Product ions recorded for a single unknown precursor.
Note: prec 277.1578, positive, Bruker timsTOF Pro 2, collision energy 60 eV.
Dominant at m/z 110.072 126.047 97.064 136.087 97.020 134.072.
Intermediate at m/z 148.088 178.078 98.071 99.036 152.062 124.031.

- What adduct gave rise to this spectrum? [M+H]+
- MONOISOTOPIC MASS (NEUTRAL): 276.1499
- Write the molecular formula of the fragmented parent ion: C13H18FN6+
- Write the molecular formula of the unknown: C13H17FN6
- Sum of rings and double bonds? 8
- Translate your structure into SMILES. Cn1cnnc1CC1CCN(c2ncc(F)cn2)CC1
- What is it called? 5-fluoro-2-{4-[(4-methyl-4H-1,2,4-triazol-3-yl)methyl]piperidin-1-yl}pyrimidine
